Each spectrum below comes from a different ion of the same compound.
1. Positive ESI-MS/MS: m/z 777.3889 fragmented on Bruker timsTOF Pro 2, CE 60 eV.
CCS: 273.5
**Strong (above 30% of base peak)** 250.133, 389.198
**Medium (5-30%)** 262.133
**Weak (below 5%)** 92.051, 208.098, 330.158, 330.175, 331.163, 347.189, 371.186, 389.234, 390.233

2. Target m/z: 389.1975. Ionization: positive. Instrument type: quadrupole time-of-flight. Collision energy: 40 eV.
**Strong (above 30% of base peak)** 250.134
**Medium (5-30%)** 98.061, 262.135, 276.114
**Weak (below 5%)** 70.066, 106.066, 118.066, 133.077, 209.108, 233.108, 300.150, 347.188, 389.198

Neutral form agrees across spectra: 388.1908 from 777.3889 as [2M+H]+; 388.1902 from 389.1975 as [M+H]+.
{"formula": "C23H24N4O2", "fragments": "from the [M+H]+ precursor, 347.188 C21H23N4O+; 276.114 C17H14N3O+; 262.135 C17H16N3+; 250.134 C16H16N3+; 98.061 C5H8NO+", "smiles": "CC(=O)N1CCC(C(=O)Nc2cc(-c3ccc(C)cc3)nn2-c2ccccc2)C1"}
